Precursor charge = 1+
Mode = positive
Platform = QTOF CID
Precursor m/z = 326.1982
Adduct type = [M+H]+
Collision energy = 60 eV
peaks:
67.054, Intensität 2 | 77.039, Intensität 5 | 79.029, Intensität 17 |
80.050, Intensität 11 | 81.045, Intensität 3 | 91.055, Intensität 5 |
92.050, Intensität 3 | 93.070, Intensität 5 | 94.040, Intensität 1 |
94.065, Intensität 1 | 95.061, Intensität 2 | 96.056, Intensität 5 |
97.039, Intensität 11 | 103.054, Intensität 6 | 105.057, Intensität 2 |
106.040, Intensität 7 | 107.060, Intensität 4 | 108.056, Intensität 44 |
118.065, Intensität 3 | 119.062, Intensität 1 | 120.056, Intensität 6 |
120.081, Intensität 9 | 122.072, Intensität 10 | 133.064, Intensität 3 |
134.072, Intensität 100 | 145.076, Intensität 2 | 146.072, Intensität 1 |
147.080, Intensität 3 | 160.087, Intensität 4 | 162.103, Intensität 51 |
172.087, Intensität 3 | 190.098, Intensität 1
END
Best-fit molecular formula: C18H23N5O
Write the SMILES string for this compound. C1CC(C(=O)N2CCCC2c2ccc[nH]2)CN(c2ncccn2)C1
